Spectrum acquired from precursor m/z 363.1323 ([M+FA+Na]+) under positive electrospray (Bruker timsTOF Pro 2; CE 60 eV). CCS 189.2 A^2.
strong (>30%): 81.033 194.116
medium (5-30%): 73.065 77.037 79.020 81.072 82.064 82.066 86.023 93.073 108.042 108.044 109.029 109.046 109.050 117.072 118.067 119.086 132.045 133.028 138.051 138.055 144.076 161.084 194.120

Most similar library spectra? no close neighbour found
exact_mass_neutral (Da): 294.1380
Formula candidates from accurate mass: C15H19FN2O3 (-1.3 ppm), C8H19FN8OS (-3.6 ppm), C17H23ClO2 (-3.6 ppm), C13H16F2N6 (-9.7 ppm); 24 CHNOPSFCl formulas within 10 ppm
Proposed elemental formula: C15H19FN2O3
Can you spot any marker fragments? 109.046 = fluorobenzyl, 77.037 = phenyl
Annotated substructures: amide; phenol; benzene ring; aryl fluoride
Canonical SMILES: O=C(NCCNC(=O)C1CCCC1)c1cc(F)ccc1O
